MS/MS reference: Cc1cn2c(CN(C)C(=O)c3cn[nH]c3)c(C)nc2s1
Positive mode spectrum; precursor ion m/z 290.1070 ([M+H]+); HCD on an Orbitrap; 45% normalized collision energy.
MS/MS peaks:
strong (>30%): 165.048 95.024
medium (5-30%): 153.048 139.032 180.021 166.056 82.065 108.055 155.064 196.090
weak (<5%): 115.032 189.021
